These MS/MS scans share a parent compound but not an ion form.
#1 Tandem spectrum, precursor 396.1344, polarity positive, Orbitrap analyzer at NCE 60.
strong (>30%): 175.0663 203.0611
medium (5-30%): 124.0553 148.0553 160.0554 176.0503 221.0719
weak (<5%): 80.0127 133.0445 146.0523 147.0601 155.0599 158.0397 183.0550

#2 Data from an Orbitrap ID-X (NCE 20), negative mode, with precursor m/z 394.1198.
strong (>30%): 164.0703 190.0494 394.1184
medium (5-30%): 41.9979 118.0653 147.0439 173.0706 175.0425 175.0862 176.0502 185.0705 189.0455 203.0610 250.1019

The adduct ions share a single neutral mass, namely 395.1271 from 396.1344 as [M+H]+, 395.1271 from 394.1198 as [M-H]-.
FORMULA: C21H18FN3O4
FRAGMENTS: from the [M+H]+ precursor, 203.0611 C11H8FN2O+; 183.0550 C11H7N2O+; 175.0663 C10H8FN2+; 155.0599 C10H7N2+; 80.0127 C4H2NO+
SMILES: c1cccc(-c2ccc(=O)n(CC(=O)NC(Cc3ccccc3)C(=O)O)n2)c1F
